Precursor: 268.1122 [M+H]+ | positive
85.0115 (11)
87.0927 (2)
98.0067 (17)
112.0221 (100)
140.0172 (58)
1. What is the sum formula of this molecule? C12H17N3O2S
2. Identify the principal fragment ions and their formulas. 140.0172 C6H6NOS+; 112.0221 C5H6NS+; 98.0067 C4H4NS+
3. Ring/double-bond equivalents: 6
4. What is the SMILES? n1cscc1CCC(=O)N1CCN(C(C)=O)CC1
5. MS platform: Bruker timsTOF Pro 2
6. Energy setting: 40 eV
7. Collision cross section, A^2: 159.1
